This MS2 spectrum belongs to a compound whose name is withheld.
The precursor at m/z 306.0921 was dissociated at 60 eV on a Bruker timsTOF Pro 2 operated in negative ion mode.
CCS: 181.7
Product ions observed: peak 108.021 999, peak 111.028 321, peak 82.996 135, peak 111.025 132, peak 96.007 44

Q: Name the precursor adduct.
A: [M-H]-
Q: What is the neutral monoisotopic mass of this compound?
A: 307.0991
Q: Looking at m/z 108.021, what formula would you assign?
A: C4H2N3O-
Q: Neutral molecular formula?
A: C14H17N3O3S
Q: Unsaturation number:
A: 8
Q: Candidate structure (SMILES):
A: CCc1ccsc1C(=O)Nc1ccn(C(C)(C)C(=O)O)n1
